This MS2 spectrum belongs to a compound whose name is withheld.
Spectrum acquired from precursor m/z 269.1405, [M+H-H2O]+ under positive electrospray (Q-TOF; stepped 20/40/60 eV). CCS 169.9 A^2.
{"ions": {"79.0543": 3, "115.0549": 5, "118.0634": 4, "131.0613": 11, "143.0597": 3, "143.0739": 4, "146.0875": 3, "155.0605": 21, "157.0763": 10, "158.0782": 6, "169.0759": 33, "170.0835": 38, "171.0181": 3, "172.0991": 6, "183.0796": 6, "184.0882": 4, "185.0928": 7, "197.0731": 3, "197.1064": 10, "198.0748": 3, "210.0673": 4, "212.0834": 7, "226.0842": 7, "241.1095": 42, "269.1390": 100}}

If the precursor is [M+H-H2O]+, then M = 269.1405 + 17.0033 = 286.1438 Da.
23 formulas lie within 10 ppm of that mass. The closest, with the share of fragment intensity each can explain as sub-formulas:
C12H19FN4O3 -1.2 ppm, 43%
C15H18N4O2 +2.8 ppm, 93%
C13H23N2O3P -2.9 ppm, 40%
C9H20F2N4O4 -5.1 ppm, 35%
C8H15FN10O +8.2 ppm, 90%
Candidate C15H18N4O2 preferred (+2.8 ppm, RDBE 9); candidates such as C8H15FN10O achieve the same coverage only with more heteroatom kinds.
Formulas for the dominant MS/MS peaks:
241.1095 C13H13N4O+, loss of ethylene (C2H4)
226.0842 C12H10N4O+, loss of C3H7
212.0834 C12H10N3O+, loss of C3H7N
157.0763 C10H9N2+, loss of C5H8N2O
131.0613 C8H7N2+, loss of C7H10N2O
118.0634 C8H8N+, loss of C7H9N3O
115.0549 C9H7+, loss of C6H10N4O
For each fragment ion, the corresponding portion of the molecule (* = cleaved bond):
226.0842 *Nc1cc(C)ccc1NC(=O)c1ccc(*)nn1
212.0834 *c1ccc(C(=O)Nc2ccc(C)cc2*)nn1
Taken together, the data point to c1cc(C)cc(NCC)c1NC(=O)c1ccc(OC)nn1 (C15H18N4O2).
